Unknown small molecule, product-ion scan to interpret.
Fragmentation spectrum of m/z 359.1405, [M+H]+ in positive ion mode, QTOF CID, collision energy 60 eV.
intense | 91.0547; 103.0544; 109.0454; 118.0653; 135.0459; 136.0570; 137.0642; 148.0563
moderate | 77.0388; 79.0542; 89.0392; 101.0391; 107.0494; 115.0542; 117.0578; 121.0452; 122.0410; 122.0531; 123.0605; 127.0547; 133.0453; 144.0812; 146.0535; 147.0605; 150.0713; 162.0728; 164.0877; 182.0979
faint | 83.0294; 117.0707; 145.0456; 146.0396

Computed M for [M+H]+: 359.1405 - 1.0073 = 358.1332
93 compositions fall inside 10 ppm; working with C19H19FN2O4 (+0.9 ppm; RDBE 11).
Key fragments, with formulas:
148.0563 C9H7FN+, loss of C10H13NO4
137.0642 C8H8FN+, loss of C11H12NO4
136.0570 C8H7FN+, loss of C11H13NO4
118.0653 C8H8N+, loss of C11H12FNO4
109.0454 C7H6F+, loss of C12H14N2O4; fluorobenzyl
Parts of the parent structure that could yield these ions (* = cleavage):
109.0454 *C(*)c1ccc(F)cc1
Taken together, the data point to O=C(O)c1cccc(CNC(=O)N2CCOC(c3ccc(F)cc3)C2)c1 (C19H19FN2O4).
